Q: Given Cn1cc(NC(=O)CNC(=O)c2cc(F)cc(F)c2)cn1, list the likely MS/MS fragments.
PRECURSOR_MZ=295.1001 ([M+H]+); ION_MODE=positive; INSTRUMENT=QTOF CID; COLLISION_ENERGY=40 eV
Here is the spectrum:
71.061 3
98.072 15 [C4H8N3+]
108.056 2 [C5H6N3+]
110.072 3 [C5H8N3+]
113.020 18 [C6H3F2+]
141.015 100 [C7H3F2O+]
